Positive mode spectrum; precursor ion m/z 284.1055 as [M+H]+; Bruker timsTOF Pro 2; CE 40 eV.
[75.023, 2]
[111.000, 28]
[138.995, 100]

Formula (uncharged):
C14H18ClNO3
Groups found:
ester; amide; methoxy; benzene ring; aryl chloride
Structure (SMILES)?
COC(=O)C(CC(C)C)NC(=O)c1ccccc1Cl
